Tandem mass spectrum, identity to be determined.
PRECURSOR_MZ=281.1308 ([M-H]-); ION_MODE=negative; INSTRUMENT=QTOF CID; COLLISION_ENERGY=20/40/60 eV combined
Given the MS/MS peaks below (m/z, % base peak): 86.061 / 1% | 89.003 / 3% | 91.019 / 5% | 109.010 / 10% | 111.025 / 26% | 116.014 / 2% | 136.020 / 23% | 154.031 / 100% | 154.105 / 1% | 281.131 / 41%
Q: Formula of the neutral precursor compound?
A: C14H19FN2O3
Q: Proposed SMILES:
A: CCN(CC)C(=O)CCNC(=O)c1ccc(F)cc1O
